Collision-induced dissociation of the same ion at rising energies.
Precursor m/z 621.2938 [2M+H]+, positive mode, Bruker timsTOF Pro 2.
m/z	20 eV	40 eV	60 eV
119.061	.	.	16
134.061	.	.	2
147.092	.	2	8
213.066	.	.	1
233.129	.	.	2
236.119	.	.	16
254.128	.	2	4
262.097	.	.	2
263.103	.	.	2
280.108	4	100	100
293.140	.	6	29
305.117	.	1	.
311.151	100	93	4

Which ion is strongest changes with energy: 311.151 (C17H19N4O2+) at the low end, 280.108 (C16H14N3O2+) at the high end.
Fragments	311.151 C17H19N4O2+; 293.140 C17H17N4O+; 280.108 C16H14N3O2+; 236.119 C15H14N3+; 119.061 C7H7N2+
Formula	C17H18N4O2
Smiles	CNC(=O)c1ccc(C)c(NC(=O)c2ccnc(C3CC3)n2)c1
